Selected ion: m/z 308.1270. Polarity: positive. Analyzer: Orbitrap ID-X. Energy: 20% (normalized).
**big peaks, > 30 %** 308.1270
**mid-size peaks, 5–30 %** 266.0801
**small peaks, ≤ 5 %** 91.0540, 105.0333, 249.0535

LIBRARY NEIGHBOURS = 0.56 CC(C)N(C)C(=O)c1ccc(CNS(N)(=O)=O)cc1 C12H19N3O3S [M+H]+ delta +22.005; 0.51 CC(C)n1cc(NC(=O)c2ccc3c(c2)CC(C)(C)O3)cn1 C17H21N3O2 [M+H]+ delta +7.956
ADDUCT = [M+H]+
NEUTRAL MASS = 307.1195
FORMULA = C14H17F4NO2
FRAGMENTS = 266.0801 C11H12F4NO2+; 249.0535 C11H9F4O2+
SMILES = CC(C)NC(=O)c1ccc(COCC(F)(F)C(F)F)cc1
